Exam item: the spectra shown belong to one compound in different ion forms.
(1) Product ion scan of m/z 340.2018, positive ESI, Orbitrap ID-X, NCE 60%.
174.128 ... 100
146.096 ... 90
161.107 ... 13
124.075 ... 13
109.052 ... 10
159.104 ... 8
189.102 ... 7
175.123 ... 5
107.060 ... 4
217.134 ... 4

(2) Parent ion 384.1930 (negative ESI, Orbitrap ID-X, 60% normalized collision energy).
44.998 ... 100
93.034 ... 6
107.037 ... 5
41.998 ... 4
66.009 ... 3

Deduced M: 339.1945 from 340.2018 as [M+H]+; 339.1948 from 384.1930 as [M+HCOO]-.
{"formula": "C20H25N3O2", "fragments": "from the [M+HCOO]- precursor, 107.037 C6H5NO-; 93.034 C6H5O-; 41.998 CNO-", "smiles": "COc1ccccc1NC(=O)NCCc1ccc2c(c1)CCCN2C"}
